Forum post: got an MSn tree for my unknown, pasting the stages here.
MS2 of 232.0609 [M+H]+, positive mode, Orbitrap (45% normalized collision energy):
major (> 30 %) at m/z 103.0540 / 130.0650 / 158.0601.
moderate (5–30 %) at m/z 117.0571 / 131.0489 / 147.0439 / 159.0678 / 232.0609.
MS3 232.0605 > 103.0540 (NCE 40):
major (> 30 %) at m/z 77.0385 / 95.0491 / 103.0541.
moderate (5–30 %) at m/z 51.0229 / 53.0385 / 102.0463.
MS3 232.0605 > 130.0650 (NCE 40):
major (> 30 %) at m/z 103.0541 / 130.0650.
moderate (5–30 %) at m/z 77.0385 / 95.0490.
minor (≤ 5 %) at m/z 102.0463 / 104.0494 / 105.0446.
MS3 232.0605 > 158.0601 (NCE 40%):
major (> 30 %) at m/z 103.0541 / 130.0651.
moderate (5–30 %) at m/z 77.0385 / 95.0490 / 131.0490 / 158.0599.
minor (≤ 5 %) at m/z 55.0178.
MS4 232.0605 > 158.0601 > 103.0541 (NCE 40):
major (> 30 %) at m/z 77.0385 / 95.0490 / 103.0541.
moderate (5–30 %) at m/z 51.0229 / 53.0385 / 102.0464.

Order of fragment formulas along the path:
C12H10NO4+ -(C4H3NO4)-> C8H7+
C12H10NO4+ -(C3H2O4)-> C9H8N+
C12H10NO4+ -(C2H2O3)-> C10H8NO+ -(C2HNO)-> C8H7+
{"formula": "C12H9NO4", "smiles": "O=C(O)c1cc(-c2ccc3c(c2)CCO3)on1"}
